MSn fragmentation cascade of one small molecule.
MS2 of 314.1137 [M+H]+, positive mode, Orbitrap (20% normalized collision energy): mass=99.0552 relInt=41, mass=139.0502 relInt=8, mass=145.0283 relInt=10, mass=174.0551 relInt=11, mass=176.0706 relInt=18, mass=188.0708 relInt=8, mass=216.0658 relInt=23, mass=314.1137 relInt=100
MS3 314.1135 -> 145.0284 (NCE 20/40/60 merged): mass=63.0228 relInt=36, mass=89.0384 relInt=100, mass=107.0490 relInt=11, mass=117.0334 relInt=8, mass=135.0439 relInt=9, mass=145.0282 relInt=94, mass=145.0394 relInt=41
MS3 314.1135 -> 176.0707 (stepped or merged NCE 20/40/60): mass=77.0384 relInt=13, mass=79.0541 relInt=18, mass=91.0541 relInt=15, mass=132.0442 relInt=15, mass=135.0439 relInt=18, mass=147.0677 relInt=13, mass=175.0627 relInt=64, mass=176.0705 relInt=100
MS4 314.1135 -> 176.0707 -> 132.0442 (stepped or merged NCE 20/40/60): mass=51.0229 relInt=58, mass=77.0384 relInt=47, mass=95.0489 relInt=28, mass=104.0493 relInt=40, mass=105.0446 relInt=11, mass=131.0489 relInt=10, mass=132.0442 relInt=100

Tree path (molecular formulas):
C16H16N3O4+ -(C7H11N3O2)-> C9H5O2+
C16H16N3O4+ -(C6H6N2O2)-> C10H10NO2+ -(C2H4O)-> C8H6NO+
Question: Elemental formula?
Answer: C16H15N3O4
Question: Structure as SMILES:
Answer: Cc1cc(NC(=O)COc2cccc3c(=O)n(C)ccc23)no1
